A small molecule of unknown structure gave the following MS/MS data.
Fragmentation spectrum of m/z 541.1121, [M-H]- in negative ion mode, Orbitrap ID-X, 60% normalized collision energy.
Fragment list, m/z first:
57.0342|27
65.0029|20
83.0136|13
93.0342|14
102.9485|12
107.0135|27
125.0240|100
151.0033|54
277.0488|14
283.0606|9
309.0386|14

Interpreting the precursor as [M-H]- gives M = 541.1121 + 1.0073, i.e. 542.1194 Da.
Within 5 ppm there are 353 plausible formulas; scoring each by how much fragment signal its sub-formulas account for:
C17H26F4N2O11S +0.1 ppm, 96%
C27H22N6O3S2 -0.2 ppm, 96%
C20H24Cl2N8O6 -0.4 ppm, 96%
C30H22O10 -3.5 ppm, 96%
Equal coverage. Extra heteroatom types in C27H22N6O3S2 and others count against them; C30H22O10 stands (-3.5 ppm, RDBE 20).
Fragment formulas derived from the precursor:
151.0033 C7H3O4-, loss of C23H18O6
125.0240 C6H5O3-, loss of C24H16O7
107.0135 C6H3O2-, loss of C24H18O8
65.0029 C4HO-, loss of C26H20O9
57.0342 C3H5O-, loss of C27H16O9
Here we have Chamaejasmine, C30H22O10, whose SMILES is O=C1c2c(O)cc(O)cc2OC(c2ccc(O)cc2)C1C1C(=O)c2c(O)cc(O)cc2OC1c1ccc(O)cc1.
A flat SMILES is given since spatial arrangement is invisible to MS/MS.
